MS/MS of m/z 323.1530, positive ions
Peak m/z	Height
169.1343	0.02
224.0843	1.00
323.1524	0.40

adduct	[M+H]+
formula	C17H23ClN2O2
smiles	CC(C(=O)N1CCCC1)N1CCOC(c2ccccc2Cl)C1
name	2-[2-(2-chlorophenyl)morpholin-4-yl]-1-(pyrrolidin-1-yl)propan-1-one
instrument	Bruker timsTOF Pro 2
collision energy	20 eV
ccs	174.7
